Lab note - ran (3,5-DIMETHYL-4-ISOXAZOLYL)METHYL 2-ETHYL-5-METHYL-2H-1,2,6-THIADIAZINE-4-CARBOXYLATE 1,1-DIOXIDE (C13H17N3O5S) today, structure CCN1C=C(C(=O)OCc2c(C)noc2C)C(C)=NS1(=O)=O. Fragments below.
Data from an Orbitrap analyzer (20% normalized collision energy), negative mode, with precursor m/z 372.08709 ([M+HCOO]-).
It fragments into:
- + (<5%): 125.07098
- ++ (5-30%): 153.06570, 173.03761, 201.03242, 217.02724, 328.09509
- +++ (>30%): 44.99759, 326.07947
